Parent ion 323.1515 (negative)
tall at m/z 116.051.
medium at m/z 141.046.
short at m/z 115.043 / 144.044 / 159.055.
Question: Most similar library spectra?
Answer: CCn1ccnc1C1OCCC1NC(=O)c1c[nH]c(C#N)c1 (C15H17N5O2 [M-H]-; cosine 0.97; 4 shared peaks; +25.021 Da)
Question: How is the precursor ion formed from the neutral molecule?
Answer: [M-H]-
Question: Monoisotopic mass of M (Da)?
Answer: 324.1586
Question: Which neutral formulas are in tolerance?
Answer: C9H22FN8O2P (+0.1 ppm), C18H20N4O2 (+0.5 ppm), C15H24ClF3N2 (+2.4 ppm), C13H21ClN8 (+3.1 ppm), C12H22F2N4O4 (-6.6 ppm); 33 CHNOPSFCl formulas within 10 ppm
Question: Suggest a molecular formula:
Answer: C18H20N4O2
Question: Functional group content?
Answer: amide; alcohol; benzene ring; indole; pyrrolidine; pyrazole
Question: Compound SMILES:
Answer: Cn1cc(C2CN(C(=O)c3cc4ccccc4[nH]3)CC2CO)cn1
Question: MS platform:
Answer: Bruker timsTOF Pro 2
Question: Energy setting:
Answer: 60 eV
Question: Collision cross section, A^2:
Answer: 182.4
